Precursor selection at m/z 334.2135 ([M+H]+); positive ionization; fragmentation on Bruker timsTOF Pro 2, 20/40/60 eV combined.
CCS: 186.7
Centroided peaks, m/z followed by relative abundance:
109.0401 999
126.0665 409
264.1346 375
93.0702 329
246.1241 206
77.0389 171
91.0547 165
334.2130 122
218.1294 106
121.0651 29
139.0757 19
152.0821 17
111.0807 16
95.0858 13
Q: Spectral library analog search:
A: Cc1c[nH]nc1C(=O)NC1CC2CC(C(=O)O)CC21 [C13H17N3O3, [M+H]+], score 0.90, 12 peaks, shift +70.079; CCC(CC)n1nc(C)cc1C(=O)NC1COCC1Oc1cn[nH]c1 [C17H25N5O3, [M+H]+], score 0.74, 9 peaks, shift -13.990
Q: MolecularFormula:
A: C18H27N3O3
Q: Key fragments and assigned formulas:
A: 264.1346 C13H18N3O3+, 246.1241 C13H16N3O2+, 126.0665 C5H8N3O+, 109.0401 C5H5N2O+, 93.0702 C7H9+
Q: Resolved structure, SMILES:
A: CCC(CC)n1nc(C)cc1C(=O)NC1CC2CC(C(=O)O)CC21
